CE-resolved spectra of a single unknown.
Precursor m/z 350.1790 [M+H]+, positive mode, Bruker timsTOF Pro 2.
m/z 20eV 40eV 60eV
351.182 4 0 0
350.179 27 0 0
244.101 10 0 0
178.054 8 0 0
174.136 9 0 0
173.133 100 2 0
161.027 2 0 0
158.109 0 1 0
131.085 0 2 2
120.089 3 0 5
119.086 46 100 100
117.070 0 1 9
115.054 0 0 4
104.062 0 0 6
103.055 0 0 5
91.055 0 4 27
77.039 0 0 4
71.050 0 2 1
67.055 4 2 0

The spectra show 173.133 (C13H17+) as the strongest signal at low energy, with 119.086 (C9H11+) taking its place at high energy.
- What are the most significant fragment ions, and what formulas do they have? 244.101 C11H18NO3S+; 173.133 C13H17+; 119.086 C9H11+; 91.055 C7H7+
- Proposed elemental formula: C19H27NO3S
- Give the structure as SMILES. Cc1ccc(C2(CNC(=O)C3(S(C)(=O)=O)CCC3)CCC2)cc1C
